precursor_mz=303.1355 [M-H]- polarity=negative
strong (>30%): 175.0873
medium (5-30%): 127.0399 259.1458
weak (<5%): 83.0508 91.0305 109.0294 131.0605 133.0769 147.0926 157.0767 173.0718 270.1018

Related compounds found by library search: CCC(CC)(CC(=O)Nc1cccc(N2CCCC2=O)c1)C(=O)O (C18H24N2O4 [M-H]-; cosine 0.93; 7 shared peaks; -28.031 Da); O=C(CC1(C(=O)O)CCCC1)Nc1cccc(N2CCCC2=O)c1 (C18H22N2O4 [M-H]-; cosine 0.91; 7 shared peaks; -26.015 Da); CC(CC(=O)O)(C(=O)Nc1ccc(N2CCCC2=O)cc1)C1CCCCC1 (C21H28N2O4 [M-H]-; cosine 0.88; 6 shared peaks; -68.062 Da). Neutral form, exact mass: 304.1423. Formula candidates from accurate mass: C16H20N2O4 (+1.5 ppm), C15H23F2O2P (+7.9 ppm), C16H21ClN4 (-8.9 ppm); 29 CHNOPSFCl formulas within 10 ppm. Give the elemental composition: C16H20N2O4. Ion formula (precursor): C16H19N2O4-. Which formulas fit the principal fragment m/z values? 259.1458 C15H19N2O2-; 175.0873 C10H11N2O-; 127.0399 C6H7O3-. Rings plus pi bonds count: 8. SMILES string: CC(C)(CC(=O)Nc1cccc(N2CCCC2=O)c1)C(=O)O. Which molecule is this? 2,2-dimethyl-3-{[3-(2-oxopyrrolidin-1-yl)phenyl]carbamoyl}propanoic acid. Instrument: Bruker timsTOF Pro 2. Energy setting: 40 eV. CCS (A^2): 179.8.
